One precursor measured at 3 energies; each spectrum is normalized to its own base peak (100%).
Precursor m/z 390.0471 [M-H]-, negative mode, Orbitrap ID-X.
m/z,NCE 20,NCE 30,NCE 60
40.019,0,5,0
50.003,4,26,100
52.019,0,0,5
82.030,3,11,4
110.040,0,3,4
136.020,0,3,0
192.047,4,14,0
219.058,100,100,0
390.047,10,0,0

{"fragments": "219.058 C11H8FN2O2-", "formula": "C18H12ClF2N3O3", "smiles": "COc1cc(=O)n(-c2ccc(F)cc2)nc1C(=O)Nc1ccc(F)c(Cl)c1"}
